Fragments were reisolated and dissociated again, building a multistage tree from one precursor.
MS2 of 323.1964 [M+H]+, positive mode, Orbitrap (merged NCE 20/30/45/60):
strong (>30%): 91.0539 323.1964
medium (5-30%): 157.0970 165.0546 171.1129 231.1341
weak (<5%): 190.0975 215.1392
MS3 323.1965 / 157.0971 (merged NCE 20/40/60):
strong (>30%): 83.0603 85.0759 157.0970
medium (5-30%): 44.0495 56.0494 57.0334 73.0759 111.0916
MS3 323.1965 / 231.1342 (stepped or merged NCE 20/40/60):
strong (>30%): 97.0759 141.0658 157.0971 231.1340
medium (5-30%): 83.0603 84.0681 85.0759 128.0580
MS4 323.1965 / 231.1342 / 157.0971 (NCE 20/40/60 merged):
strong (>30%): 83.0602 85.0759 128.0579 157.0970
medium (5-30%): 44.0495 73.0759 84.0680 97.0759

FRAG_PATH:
C17H27N2O4+, minus C10H14O2 gives C7H13N2O2+
C17H27N2O4+, minus C7H8 gives C10H19N2O4+, minus C3H6O2 gives C7H13N2O2+
{"formula": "C17H26N2O4", "smiles": "c1ccccc1COCC(O)CN1CCN(C(=O)OCC)CC1"}
